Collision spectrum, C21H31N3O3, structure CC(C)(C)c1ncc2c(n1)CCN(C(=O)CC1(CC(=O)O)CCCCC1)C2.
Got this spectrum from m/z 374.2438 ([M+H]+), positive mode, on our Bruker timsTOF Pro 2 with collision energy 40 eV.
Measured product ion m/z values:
+++ (>30%): [134.0974 [C9H12N+]	158.0974 [C11H12N+]	175.1240 [C11H15N2+]	192.1506 [C11H18N3+]	356.2344 [C21H30N3O2+]]
++ (5-30%): [95.0864 [C7H11+]	123.0813 [C8H11O+]	160.1004 [C10H12N2+]	163.1240 [C10H15N2+]	193.1462 [C12H19NO+]	218.1299 [C12H16N3O+]	314.2233 [C19H28N3O+]	328.2393 [C20H30N3O+]	374.2448 [C21H32N3O3+]]
CCS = 194.5
